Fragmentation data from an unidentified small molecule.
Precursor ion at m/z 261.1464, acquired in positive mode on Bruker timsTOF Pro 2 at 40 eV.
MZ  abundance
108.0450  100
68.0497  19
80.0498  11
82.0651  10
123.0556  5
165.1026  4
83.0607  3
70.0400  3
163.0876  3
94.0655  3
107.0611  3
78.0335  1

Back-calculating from [M+H]+, 261.1464 - 1.0073 yields a neutral mass of 260.1391 Da.
Candidate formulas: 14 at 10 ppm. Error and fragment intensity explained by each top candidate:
C12H16N6O +2.2 ppm, 100%
C9H17FN6O2 -2.2 ppm, 100%
C10H21N4O2P -4.2 ppm, 100%
C11H21ClN4O -4.9 ppm, 32%
Tied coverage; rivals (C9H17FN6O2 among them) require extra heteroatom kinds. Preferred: C12H16N6O, +2.2 ppm, RDBE 8.
What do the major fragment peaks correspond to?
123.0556 C6H7N2O+, loss of C6H10N4
108.0450 C6H6NO+, loss of C6H11N5
82.0651 C5H8N+, loss of C7H9N5O
80.0498 C5H6N+, loss of C7H11N5O
68.0497 C4H6N+, loss of C8H11N5O
The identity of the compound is Cn1cccc1C(=O)NC1CNCC1n1ccnn1, formula C12H16N6O.
